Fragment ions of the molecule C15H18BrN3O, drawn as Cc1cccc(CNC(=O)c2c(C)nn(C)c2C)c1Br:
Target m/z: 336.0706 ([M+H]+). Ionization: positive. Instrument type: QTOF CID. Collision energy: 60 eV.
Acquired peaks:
w (0-5%): m/z 80.050 / 96.045 / 96.069 / 102.047 / 108.045 / 109.078 / 122.048 / 136.087
m (5-30%): m/z 77.039 / 95.061 / 110.084 / 135.056 / 137.072
s (30-100%): m/z 78.047 / 103.055 / 104.063 / 111.092 / 182.981
CCS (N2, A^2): 173.6
